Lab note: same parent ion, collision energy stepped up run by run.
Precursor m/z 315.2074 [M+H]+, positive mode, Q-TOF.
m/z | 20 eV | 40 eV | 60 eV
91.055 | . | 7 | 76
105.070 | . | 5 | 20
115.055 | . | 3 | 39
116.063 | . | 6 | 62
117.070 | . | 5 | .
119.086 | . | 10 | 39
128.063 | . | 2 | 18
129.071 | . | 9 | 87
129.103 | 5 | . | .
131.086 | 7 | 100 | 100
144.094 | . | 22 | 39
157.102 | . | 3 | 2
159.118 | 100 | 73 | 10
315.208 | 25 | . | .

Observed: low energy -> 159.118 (C12H15+) base peak; high energy -> 131.086 (C10H11+) base peak.
Molecular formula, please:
C19H26N2O2
Give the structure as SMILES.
Cc1cc(C)cc(C2(C(=O)N3CCC(C(N)=O)CC3)CCC2)c1
